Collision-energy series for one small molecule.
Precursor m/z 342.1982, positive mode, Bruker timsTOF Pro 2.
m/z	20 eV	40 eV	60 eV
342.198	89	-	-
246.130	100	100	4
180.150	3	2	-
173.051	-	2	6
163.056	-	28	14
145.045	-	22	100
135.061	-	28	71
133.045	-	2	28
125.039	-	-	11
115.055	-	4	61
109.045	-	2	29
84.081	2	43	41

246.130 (C15H17FNO+) dominates at low energy and 145.045 (C10H6F+) at high energy.
Which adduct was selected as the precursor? [M+H]+. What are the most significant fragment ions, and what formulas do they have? 246.130 C15H17FNO+, 163.056 C10H8FO+, 145.045 C10H6F+, 135.061 C9H8F+, 133.045 C9H6F+, 125.039 C10H5+, 115.055 C9H7+, 109.045 C7H6F+. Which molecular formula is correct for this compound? C20H24FN3O. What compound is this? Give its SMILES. Cc1cc(C)n(CC2CCCN2C(=O)C2CC2c2ccc(F)cc2)n1.
